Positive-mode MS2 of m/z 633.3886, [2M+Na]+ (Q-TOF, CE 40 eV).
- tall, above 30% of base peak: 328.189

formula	C18H27NO3
